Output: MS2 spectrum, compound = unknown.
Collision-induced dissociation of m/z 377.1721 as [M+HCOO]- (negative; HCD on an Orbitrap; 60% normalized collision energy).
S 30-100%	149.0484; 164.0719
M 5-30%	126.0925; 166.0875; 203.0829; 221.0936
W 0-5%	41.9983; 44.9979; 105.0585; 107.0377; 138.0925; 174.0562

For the [M+HCOO]- case the neutral comes to 377.1721 - 44.9982 = 332.1739 Da.
With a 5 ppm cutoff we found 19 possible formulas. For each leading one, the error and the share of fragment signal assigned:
C18H24N2O4 +0.9 ppm, 100%
C11H24N8O2S -1.2 ppm, 96%
C16H26F2N2OS +1.5 ppm, 96%
C19H20N6 -3.2 ppm, 86%
C12H25N6O3P +4.0 ppm, 96%
C18H24N2O4 is favoured by the fragmentation data (+0.9 ppm; RDBE 8).
Explained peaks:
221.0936 C11H13N2O3-, loss of C8H12O3
203.0829 C11H11N2O2-, loss of C8H14O4
166.0875 C9H12NO2-, loss of C10H13NO4
164.0719 C9H10NO2-, loss of C10H15NO4
149.0484 C8H7NO2-, loss of C11H18NO4
126.0925 C7H12NO-, loss of C12H13NO5
105.0585 C7H7N-, loss of C12H18NO6
Fragments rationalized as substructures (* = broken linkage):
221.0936 *NCC(=O)Nc1ccc(C(=O)OC)cc1C
164.0719 *Nc1ccc(C(=O)OC)cc1C
126.0925 *NC(=O)C1CCCCC1
105.0585 *Nc1ccc(*)cc1C
Confirmed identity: Methyl 4-(2-(cyclohexanecarboxamido)acetamido)-3-methylbenzoate, C18H24N2O4, COC(=O)c1ccc(NC(=O)CNC(=O)C2CCCCC2)c(C)c1
